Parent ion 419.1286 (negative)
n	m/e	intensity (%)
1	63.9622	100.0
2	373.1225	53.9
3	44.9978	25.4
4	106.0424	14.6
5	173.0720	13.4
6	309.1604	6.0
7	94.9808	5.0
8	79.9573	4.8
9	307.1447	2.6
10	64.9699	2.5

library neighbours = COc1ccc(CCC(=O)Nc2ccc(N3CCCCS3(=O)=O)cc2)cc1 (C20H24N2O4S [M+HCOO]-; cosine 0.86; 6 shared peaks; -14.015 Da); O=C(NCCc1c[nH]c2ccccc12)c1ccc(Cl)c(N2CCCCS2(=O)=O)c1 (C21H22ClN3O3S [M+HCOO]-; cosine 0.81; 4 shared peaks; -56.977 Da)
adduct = [M+HCOO]-
formula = C19H22N2O4S
groups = amide; aniline nitrogen; sulfonamide; benzene ring
smiles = N(C(=O)Cc1ccc(OCC)cc1)c1ccc(N2CCCS2(=O)=O)cc1
instrument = Orbitrap ID-X, MSn scans merged into one pseudo-MS2
collision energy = NCE 15/20/40/60 merged
